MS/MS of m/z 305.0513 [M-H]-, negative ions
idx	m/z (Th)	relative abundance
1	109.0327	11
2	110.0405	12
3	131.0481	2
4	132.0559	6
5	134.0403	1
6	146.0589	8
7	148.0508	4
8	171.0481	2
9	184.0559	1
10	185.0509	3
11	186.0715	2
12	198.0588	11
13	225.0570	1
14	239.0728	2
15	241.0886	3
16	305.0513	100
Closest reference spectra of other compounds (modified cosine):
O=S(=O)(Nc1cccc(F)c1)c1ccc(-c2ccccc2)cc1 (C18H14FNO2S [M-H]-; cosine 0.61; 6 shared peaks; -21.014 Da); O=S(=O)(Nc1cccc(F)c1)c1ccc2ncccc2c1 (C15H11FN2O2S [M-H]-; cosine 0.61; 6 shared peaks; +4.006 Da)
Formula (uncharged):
C13H11FN4O2S
Product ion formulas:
132.0559 C7H6N3-; 110.0405 C6H5FN-
Rings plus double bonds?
10
Translate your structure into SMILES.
c12ccc(S(=O)(=O)Nc3ccc(F)cc3)cn1c(C)nn2
Instrument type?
Orbitrap ID-X
Collision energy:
merged NCE 20/60
